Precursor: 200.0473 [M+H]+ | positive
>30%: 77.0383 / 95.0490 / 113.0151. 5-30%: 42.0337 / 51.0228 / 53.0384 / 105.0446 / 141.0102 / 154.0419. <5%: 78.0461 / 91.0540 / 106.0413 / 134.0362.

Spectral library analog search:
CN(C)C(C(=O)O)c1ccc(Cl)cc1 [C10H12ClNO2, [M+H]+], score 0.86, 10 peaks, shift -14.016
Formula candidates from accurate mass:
C9H10ClNO2 (+0.1 ppm), C7H6FN3O3 (+3.5 ppm), C4H11Cl2N5 (+4.4 ppm), C5H11FNO4P (-4.8 ppm); 6 CHNOPSFCl formulas within 5 ppm
Molecular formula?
C9H10ClNO2
Formula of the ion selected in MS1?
C9H11ClNO2+
What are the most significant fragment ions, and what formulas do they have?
113.0151 C6H6Cl+, 77.0383 C6H5+, 42.0337 C2H4N+
Can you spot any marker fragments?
77.0383 = phenyl
Is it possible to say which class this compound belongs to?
Organic acids and derivatives / Carboxylic acids and derivatives
Annotated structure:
C(=O)(O)C(NC)c1ccccc1Cl
MS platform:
Orbitrap ID-X
Which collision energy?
NCE 60
